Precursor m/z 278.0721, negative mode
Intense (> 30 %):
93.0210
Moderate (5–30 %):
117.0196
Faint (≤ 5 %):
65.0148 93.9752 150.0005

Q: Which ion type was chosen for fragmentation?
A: [M-H]-
Q: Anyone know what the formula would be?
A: C11H13N5O2S
Q: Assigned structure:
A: COC1CCN(C(=O)c2csc(-c3nnc[nH]3)n2)C1
Q: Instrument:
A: Bruker timsTOF Pro 2
Q: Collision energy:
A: 60 eV
Q: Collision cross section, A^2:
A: 166.7
